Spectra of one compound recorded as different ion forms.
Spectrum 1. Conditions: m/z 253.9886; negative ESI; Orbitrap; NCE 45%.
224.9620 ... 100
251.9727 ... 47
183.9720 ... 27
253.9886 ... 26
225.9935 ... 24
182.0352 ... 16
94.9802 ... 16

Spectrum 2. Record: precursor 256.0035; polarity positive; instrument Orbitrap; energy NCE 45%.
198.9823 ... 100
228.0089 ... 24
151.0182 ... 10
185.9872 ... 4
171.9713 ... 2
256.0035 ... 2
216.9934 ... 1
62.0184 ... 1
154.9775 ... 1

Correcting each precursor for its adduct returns 254.9959 from 253.9886 as [M-H]-; 254.9962 from 256.0035 as [M+H]+.
FORMULA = C10H7Cl2N3O
FRAGMENTS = from the [M+H]+ precursor, 228.0089 C9H8Cl2N3+; 198.9823 C8H5Cl2N2+; 185.9872 C8H6Cl2N+; 151.0182 C8H6ClN+
CLASS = Benzodiazines
SMILES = O=C1CN2Cc3c(ccc(Cl)c3Cl)NC2=N1
NAME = anagrelide
